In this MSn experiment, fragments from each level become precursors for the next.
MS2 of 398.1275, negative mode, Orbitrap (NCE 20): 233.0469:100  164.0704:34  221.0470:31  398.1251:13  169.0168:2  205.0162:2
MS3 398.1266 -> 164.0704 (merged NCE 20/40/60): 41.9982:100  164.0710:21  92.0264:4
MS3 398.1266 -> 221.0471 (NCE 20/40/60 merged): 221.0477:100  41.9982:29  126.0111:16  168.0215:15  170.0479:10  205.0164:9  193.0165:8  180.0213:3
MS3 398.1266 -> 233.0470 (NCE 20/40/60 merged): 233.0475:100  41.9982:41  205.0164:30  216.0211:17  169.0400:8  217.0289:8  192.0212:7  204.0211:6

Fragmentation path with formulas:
C21H21ClN3O3- -(C12H11ClN2O)-> C9H10NO2-
C21H21ClN3O3- -(C10H11NO2)-> C11H10ClN2O-
C21H21ClN3O3- -(C9H11NO2)-> C12H10ClN2O-
1. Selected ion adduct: [M-H]-
2. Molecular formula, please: C21H22ClN3O3
3. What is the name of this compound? 8'-CHLORO-1-(4-ETHOXYBENZOYL)-3',4'-DIHYDRO-1'H-SPIRO[PIPERIDINE-4,2'-QUINAZOLIN]-4'-ONE
4. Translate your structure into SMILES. CCOc1ccc(C(=O)N2CCC3(CC2)NC(=O)c2cccc(Cl)c2N3)cc1
